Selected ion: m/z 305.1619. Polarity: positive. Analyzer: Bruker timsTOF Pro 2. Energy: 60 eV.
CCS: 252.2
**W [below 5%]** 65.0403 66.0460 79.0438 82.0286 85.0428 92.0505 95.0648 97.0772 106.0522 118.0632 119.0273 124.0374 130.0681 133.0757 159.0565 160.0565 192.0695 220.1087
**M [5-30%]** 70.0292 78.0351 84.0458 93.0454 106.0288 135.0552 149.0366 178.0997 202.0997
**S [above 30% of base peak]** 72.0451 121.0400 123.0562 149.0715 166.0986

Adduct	[M+H]+
Candidate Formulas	C7H22ClFN8O2 (+2.6 ppm), C15H20N4O3 (+3.6 ppm), C11H24F3N2O2P (+6.2 ppm); 22 CHNOPSFCl formulas within 10 ppm
Formula	C15H20N4O3
Fragments	166.0986 C8H12N3O+; 123.0562 C6H7N2O+; 72.0451 C3H6NO+
Smiles	CCN1CC(C(=O)Nc2ccc(C(=O)N(C)C)cn2)CC1=O
Name	6-(1-ethyl-5-oxopyrrolidine-3-amido)-N,N-dimethylpyridine-3-carboxamide
